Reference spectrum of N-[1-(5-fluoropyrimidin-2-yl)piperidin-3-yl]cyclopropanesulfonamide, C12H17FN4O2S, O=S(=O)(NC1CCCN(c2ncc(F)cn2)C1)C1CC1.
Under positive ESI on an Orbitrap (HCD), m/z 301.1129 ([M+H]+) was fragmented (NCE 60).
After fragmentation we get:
152.0618:100[C7H7FN3+] 126.0462:58[C5H5FN3+] 180.0933:52[C9H11FN3+] 124.0306:7[C5H3FN3+] 67.0541:7[C5H7+] 55.0542:7[C4H7+] 114.0462:6[C4H5FN3+] 115.0303:5 62.0184:3[C2H6S+] 138.0463:3[C6H5FN3+] 79.0211:3[C2H7OS+] 165.0697:2[C5H13N2O2S+]
